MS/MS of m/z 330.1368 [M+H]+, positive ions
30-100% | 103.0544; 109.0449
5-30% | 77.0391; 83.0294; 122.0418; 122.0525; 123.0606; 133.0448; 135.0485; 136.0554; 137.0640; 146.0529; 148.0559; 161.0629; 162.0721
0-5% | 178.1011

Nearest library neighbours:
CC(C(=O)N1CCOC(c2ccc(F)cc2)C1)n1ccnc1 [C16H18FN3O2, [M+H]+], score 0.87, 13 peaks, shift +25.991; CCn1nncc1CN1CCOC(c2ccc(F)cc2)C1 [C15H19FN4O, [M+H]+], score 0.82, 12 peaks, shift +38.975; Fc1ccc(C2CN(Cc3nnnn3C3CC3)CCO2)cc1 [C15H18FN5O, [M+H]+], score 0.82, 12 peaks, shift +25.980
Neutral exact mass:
329.1288
Formulas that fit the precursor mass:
C13H17F2N5O3 (-1.3 ppm), C16H16FN5O2 (+2.2 ppm), C9H21F2N7S2 (+8.3 ppm), C10H21ClFN5O4 (+8.9 ppm); 45 CHNOPSFCl formulas within 10 ppm
Molecular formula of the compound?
C16H16FN5O2
Resolved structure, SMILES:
CC1CN(C(=O)Cn2cnc(C#N)n2)CC(c2ccc(F)cc2)O1
Instrument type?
Bruker timsTOF Pro 2
CE:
60 eV
Collision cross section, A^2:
188.3
